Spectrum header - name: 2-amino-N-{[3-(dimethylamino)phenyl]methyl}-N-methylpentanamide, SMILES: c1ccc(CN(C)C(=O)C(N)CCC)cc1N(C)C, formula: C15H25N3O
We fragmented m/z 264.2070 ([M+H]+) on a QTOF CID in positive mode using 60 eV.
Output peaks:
strong (>30%): 77.0389 [C6H5+] 91.0544 [C7H7+] 118.0653 [C8H8N+]
medium (5-30%): 65.0389 [C5H5+] 79.0550 [C6H7+] 93.0692 [C7H9+] 94.0651 [C6H8N+] 117.0580 [C8H7N+] 120.0806 [C8H10N+] 132.0796 [C9H10N+] 133.0890 [C9H11N+] 134.0970 [C9H12N+]
weak (<5%): 90.0461 [C7H6+] 93.0572 [C6H7N+] 104.0490 [C7H6N+] 105.0692 [C8H9+]
Collision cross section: 167.2
